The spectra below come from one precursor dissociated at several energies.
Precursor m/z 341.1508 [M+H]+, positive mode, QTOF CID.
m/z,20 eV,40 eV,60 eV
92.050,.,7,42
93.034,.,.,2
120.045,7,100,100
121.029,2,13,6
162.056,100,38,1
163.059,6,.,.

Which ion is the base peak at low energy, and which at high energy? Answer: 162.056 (C9H8NO2+) and 120.045 (C7H6NO+), respectively.
1. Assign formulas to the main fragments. 162.056 C9H8NO2+, 120.045 C7H6NO+, 92.050 C6H6N+
2. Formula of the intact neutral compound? C19H20N2O4
3. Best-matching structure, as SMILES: COC(=O)C(Cc1ccccc1)NC(=O)c1ccc(NC(C)=O)cc1
4. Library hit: methyl (2S)-2-[(4-acetamidophenyl)formamido]-3-phenylpropanoate
